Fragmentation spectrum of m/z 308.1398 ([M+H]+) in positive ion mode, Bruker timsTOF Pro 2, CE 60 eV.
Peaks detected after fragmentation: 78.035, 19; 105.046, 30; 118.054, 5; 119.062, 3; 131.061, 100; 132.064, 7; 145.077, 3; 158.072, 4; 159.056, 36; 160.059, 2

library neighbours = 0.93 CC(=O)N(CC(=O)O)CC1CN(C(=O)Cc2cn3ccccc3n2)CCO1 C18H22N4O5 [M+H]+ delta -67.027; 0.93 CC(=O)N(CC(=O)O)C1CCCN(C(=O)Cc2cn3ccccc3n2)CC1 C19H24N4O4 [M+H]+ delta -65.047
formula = C18H17N3O2
fragments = 159.056 C9H7N2O+; 158.072 C9H8N3+; 131.061 C8H7N2+; 119.062 C7H7N2+; 118.054 C7H6N2+
smiles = O=c1cc(CN2CCOc3ccccc3C2)nc2ccccn12
